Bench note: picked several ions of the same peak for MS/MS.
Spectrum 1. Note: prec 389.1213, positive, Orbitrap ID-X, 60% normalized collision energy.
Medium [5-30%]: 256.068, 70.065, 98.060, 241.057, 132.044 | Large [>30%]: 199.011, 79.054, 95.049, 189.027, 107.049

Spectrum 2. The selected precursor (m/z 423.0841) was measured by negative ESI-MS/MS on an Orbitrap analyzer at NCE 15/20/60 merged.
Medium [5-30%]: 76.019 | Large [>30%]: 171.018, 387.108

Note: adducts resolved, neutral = 388.1140 from 389.1213 as [M+H]+, 388.1147 from 423.0841 as [M+Cl]-.
Formula	C19H15F3N4O2
Fragments	from the [M+Cl]- precursor, 387.108 C19H14F3N4O2-, 171.018 C7H2F3N2-
Smiles	N#Cc1cc(C(=O)Nc2cccc(CN3CCCC3=O)c2)cnc1C(F)(F)F
